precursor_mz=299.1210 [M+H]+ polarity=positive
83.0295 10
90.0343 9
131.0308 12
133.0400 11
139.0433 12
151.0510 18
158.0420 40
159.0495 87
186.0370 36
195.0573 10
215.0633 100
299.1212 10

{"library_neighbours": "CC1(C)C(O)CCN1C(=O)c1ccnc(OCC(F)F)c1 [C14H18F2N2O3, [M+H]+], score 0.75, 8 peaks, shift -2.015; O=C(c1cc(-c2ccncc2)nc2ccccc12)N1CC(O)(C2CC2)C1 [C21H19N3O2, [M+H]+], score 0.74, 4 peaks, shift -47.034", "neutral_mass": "298.1129", "formula": "C14H16F2N2O3", "fragments": "215.0633 C9H9F2N2O2+; 159.0495 C7H7F2NO+; 158.0420 C7H6F2NO+", "smiles": "O=C(c1ccnc(OCC(F)F)c1)N1CC(O)(C2CC2)C1", "instrument": "Bruker timsTOF Pro 2", "collision_energy": "40 eV", "ccs": "172.1"}
